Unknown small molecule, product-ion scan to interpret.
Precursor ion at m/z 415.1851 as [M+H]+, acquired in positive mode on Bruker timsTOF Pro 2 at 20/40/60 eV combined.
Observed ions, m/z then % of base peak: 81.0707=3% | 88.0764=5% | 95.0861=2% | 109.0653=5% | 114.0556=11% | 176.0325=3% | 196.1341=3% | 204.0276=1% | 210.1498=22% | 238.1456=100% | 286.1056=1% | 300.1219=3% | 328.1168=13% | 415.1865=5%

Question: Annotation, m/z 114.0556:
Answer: C5H8NO2+
Question: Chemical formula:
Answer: C20H25F3N2O4
Question: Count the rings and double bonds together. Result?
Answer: 8
Question: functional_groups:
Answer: amide, benzene ring, morpholine, trifluoromethyl
Question: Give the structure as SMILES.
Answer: C1CCCC1(CC(=O)Nc1ccc(OC(F)(F)F)cc1)CC(=O)N1CCOCC1
Question: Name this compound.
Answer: 2-{1-[2-(morpholin-4-yl)-2-oxoethyl]cyclopentyl}-N-[4-(trifluoromethoxy)phenyl]acetamide
